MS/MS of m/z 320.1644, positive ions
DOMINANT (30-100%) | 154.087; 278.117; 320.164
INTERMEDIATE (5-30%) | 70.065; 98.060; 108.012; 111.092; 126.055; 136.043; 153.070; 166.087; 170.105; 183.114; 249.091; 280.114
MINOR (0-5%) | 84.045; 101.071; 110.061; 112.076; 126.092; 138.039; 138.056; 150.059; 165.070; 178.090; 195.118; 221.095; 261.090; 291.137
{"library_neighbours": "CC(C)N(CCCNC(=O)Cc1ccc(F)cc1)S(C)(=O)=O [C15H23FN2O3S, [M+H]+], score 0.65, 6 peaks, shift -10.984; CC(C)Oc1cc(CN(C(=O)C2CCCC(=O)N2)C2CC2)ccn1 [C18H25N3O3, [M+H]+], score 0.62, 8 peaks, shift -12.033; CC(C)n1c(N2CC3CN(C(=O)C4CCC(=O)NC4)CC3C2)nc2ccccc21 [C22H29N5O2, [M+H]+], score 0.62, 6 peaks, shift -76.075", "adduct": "[M+H]+", "neutral_mass": "319.1566", "formula": "C13H25N3O4S", "fragments": "278.117 C10H20N3O4S+, 154.087 C8H12NO2+, 98.060 C5H8NO+", "groups": "amide; lactam; sulfonamide", "smiles": "CC(C)N(CCCNC(=O)C1CCC(=O)NC1)S(C)(=O)=O", "instrument": "Bruker timsTOF Pro 2", "collision_energy": "stepped 20/40/60 eV", "ccs": "162.8"}
